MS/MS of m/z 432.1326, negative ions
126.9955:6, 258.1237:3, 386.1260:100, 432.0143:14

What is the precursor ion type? [M+HCOO]-. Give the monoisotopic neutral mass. 387.1350. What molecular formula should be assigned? C20H22ClN3O3. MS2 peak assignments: 386.1260 C20H21ClN3O3-, 126.9955 C6H4ClO-. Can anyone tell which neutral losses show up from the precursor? CH2O2 (formic acid from the adduct) to 386.1260. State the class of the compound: Benzene and substituted derivatives / N-phenylureas. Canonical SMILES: CNC(=O)c1cccc(NC(=O)N2CCC(Oc3ccccc3Cl)CC2)c1. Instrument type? Orbitrap ID-X. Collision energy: 15% (normalized).
